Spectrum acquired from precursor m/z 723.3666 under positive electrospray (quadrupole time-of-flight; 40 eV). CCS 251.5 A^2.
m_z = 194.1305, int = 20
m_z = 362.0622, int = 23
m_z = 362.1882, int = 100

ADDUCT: [2M+H]+
FORMULA: C22H23N3O2
FRAGMENTS: 362.1882 C22H24N3O2+, 194.1305 C10H16N3O+
SMILES: CCc1nnc(C23CCC2CCN3C(=O)Cc2cccc3ccccc23)o1
